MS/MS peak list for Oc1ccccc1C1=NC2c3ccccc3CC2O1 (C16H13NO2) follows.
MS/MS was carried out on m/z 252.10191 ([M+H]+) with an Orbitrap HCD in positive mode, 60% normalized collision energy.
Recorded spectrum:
65.03865 (11), 91.05444 (2), 92.04966 (5), 93.03380 (3), 111.04446 (2), 115.05454 (89), 117.05766 (14), 120.04475 (32), 121.02877 (74), 130.04056 (3), 132.08117 (100)
